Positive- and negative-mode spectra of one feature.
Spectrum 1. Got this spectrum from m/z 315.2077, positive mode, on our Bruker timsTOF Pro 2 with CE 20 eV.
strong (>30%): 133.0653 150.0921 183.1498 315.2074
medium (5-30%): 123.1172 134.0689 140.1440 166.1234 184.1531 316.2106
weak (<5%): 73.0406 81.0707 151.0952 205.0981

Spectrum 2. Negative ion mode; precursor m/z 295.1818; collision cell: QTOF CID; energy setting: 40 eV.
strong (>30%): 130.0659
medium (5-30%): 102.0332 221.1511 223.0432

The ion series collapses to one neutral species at 314.2004 from 315.2077 as [M+H]+; 314.1996 from 295.1818 as [M-H-H2O]-.
1. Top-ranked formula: C19H26N2O2
2. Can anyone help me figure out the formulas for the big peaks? from the [M+H]+ precursor, 183.1498 C10H19N2O+; 150.0921 C9H12NO+; 140.1440 C9H18N+; 133.0653 C9H9O+; 123.1172 C9H15+
3. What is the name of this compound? 1-[2-(cyclohept-1-en-1-yl)ethyl]-3-[(1R,2S)-2-hydroxy-2,3-dihydro-1H-inden-1-yl]urea
4. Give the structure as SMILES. O=C(NCCC1=CCCCCC1)NC1c2ccccc2CC1O
